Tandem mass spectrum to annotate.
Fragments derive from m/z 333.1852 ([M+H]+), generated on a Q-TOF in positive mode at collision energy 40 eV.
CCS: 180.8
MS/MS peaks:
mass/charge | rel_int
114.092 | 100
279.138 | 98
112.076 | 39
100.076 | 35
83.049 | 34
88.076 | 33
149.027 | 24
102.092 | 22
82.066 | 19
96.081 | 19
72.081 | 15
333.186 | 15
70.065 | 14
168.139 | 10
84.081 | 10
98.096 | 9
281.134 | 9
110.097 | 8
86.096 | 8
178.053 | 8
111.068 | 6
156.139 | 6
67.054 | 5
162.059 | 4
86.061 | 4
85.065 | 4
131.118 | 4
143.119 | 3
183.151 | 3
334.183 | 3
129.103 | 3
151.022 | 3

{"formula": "C15H28N2O4S", "smiles": "CN1CCOC(CN(CC2CC2)S(=O)(=O)CC2CCOC2)C1"}
